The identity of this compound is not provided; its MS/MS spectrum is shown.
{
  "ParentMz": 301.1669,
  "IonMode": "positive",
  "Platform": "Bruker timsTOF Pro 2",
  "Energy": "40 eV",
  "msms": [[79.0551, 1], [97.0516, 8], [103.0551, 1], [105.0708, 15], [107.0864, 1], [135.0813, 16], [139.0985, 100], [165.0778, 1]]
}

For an [M+H]+ ion, the uncharged species has mass 301.1669 - 1.0073 = 300.1596 Da.
Of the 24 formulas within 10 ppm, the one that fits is C16H20N4O2 (+3.3 ppm, RDBE 9).
Here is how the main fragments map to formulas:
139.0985 C6H11N4+, loss of C10H10O2
135.0813 C9H11O+, loss of C7H10N4O
105.0708 C8H9+, loss of C8H12N4O2
97.0516 C3H5N4+, loss of C13H16O2
Fragmentation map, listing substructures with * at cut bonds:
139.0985 *Nc1nnc2n1CCCC2
135.0813 *Cc1cc(C)ccc1OC
105.0708 *Cc1cc(C)ccc1*
Our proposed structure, COc1ccc(C)cc1CC(=O)Nc1nnc2n1CCCC2, matches the formula C16H20N4O2.
